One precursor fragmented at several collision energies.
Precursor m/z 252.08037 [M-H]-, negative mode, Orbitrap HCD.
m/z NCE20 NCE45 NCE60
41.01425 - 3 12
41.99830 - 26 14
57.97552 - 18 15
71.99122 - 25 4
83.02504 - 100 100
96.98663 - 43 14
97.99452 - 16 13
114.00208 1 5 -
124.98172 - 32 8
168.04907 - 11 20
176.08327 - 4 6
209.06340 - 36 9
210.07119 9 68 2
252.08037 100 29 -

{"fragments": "210.07119 C9H12N3OS-; 124.98172 C4HN2OS-; 97.99452 C3H2N2S-; 96.98663 C3HN2S-; 41.99830 CNO-", "formula": "C11H15N3O2S", "smiles": "C1CCN(C(=O)c2csc(NC(C)=O)n2)CC1"}
